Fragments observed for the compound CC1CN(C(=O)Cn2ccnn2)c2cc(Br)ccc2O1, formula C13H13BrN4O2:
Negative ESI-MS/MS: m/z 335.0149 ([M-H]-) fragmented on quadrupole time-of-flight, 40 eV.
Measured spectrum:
mz,intensity,formula
78.9198,100,Br-
108.0202,74,C4H2N3O-
225.9859,7,C9H9BrNO-
CCS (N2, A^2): 169.7
